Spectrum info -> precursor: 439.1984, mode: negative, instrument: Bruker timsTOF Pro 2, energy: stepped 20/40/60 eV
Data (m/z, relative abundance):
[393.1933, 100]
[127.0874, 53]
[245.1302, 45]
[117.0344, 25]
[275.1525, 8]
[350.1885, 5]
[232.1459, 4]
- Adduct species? [M+HCOO]-
- Predicted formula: C22H26N4O3
- Give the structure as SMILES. NC(=O)Nc1ccc(CNC(=O)C2CCCN(C(=O)Cc3ccccc3)C2)cc1
